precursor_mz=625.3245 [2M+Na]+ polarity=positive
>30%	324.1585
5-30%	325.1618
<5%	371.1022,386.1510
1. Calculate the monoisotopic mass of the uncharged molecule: 301.1678
2. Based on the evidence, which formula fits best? C18H23NO3
3. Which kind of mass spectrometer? Bruker timsTOF Pro 2
4. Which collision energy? 20/40/60 eV combined
5. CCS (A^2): 238.6
